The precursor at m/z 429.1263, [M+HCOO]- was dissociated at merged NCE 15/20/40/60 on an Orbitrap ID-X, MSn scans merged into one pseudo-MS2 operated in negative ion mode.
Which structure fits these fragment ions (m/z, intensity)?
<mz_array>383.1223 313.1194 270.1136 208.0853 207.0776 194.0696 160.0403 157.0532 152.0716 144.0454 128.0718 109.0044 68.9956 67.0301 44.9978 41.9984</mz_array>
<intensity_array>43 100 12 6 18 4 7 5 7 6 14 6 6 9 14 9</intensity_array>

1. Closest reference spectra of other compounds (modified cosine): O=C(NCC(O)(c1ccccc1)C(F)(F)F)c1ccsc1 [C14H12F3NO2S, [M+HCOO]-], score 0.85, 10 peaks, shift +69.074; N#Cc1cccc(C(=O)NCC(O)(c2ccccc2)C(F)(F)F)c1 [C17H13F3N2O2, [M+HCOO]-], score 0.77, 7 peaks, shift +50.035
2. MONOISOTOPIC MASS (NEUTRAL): 384.1297
3. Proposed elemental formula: C18H19F3N2O4
4. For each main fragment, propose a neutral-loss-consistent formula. 383.1223 C18H18F3N2O4-, 313.1194 C17H17N2O4-, 270.1136 C16H16NO3-, 207.0776 C10H11N2O3-, 160.0403 C9H6NO2-, 152.0716 C8H10NO2-, 67.0301 C3H3N2-, 41.9984 CNO-
5. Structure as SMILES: O=C(NCC(O)(c1ccccc1)C(F)(F)F)c1coc(C2CCOCC2)n1
